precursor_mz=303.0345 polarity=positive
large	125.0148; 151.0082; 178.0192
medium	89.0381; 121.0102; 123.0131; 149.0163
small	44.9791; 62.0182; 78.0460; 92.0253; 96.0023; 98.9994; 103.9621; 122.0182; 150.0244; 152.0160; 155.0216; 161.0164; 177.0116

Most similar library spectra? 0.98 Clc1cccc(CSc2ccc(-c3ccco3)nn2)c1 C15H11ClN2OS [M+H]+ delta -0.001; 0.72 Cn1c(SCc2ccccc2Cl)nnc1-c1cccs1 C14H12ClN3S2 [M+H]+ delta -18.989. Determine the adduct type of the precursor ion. [M+H]+. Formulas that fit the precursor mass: C13H7FN4O2S (-0.5 ppm), C7H15ClN4O3S2 (-0.6 ppm), C14H11N2O2PS (-2.2 ppm), C15H11ClN2OS (-2.8 ppm), C8H10F4N4S2 (-3.6 ppm); 35 CHNOPSFCl formulas within 5 ppm. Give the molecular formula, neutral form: C15H11ClN2OS. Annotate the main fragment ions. 178.0192 C8H6N2OS+, 177.0116 C8H5N2OS+, 149.0163 C7H5N2S+, 125.0148 C7H6Cl+, 89.0381 C7H5+. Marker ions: 125.0148 = chlorobenzyl. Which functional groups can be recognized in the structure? benzene ring, pyrimidine, aryl chloride. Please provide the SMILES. O=c1c2ccccc2[nH]c(=S)n1Cc1ccccc1Cl. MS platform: Orbitrap ID-X. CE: 60% (normalized).
